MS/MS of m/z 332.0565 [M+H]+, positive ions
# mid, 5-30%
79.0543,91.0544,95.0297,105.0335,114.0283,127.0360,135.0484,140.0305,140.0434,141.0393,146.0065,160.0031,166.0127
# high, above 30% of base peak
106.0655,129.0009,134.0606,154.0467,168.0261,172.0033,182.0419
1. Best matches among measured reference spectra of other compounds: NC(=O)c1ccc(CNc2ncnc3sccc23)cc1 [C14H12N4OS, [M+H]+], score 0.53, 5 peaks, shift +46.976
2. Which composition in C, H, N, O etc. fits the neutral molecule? C14H12F3NO3S
3. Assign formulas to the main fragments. 168.0261 C8H4F2NO+, 154.0467 C8H6F2N+, 134.0606 C8H8NO+
4. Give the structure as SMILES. Cc1occc1S(=O)CC(=O)Nc1ccccc1C(F)(F)F
5. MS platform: Bruker timsTOF Pro 2
6. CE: 60 eV
7. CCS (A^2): 164.3
